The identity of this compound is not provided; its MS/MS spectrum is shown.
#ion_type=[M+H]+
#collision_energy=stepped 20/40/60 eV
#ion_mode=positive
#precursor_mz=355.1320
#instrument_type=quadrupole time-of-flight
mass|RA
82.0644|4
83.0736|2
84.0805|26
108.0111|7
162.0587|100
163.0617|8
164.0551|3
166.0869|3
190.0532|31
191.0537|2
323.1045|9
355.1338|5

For [M+H]+ the neutral molecule weighs 355.1320 - 1.0073 = 354.1247.
Elemental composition C16H22N2O5S (-0.6 ppm, RDBE 7), picked from 92 formulas within 10 ppm.
Fragments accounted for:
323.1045 C15H19N2O4S+, loss of methanol (CH4O)
190.0532 C7H12NO3S+, loss of C9H11NO2
162.0587 C6H12NO2S+, loss of C10H11NO3
108.0111 C2H6NO2S+, loss of C14H17NO3
84.0805 C5H10N+, loss of C11H13NO5S; tetrahydropyridinium (piperidine type)
Which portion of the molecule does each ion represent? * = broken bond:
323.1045 *C(=O)c1cccc(NC(=O)C2CCN(S(C)(=O)=O)CC2)c1C
190.0532 *C(=O)C1CCN(S(C)(=O)=O)CC1
162.0587 *C1CCN(S(C)(=O)=O)CC1
84.0805 *C1CCN(*)CC1
Final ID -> COC(=O)c1cccc(NC(=O)C2CCN(S(C)(=O)=O)CC2)c1C | C16H22N2O5S
